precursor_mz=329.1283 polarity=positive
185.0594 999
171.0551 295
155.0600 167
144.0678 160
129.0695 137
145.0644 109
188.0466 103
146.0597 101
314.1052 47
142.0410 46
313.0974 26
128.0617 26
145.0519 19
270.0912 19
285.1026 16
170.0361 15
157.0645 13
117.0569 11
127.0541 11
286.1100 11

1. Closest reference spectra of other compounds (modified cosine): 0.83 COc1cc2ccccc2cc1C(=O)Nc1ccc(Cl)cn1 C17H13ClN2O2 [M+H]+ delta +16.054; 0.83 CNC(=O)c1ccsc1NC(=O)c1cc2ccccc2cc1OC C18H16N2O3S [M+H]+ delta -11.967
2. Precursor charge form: [M+H]+
3. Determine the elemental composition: C21H16N2O2
4. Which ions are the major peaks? 185.0594 C12H9O2+; 171.0551 C10H7N2O+; 155.0600 C10H7N2+
5. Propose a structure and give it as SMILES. COc1cc2ccccc2cc1C(=O)Nc1cccc2ncccc12
6. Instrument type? Orbitrap ID-X
7. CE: NCE 60%
